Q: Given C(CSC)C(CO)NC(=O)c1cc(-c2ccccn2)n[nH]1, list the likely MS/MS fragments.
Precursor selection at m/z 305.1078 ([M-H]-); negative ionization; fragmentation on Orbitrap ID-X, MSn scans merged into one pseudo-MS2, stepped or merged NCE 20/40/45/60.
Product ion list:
  40.0191 5 <C2H2N->
  65.0144 5 <C3HN2->
  116.0506 8
  144.0566 100 <C8H6N3->
  305.1077 9 <C14H17N4O2S->
